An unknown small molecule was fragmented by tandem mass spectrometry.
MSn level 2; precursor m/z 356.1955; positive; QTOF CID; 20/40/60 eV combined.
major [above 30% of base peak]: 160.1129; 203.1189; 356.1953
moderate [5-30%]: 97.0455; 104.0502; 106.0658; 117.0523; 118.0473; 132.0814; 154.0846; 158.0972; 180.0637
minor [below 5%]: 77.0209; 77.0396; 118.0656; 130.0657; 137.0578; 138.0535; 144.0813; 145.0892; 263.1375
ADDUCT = [M+H]+
FORMULA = C18H24F3N3O
GROUPS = aniline nitrogen; urea; benzene ring; piperidine; trifluoromethyl
SMILES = O=C(NC1CCN(c2ccccc2)CC1)N1CCC(C(F)(F)F)CC1
